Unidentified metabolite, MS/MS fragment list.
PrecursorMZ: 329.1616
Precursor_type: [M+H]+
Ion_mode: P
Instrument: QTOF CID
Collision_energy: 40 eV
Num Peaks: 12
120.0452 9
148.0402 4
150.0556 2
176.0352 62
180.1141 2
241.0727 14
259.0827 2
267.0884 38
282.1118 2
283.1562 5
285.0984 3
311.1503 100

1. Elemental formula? C17H20N4O3
2. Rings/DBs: 10
3. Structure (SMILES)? CCC(CC)c1cc(NC(=O)c2cccc3c2oc(=O)n3C)[nH]n1
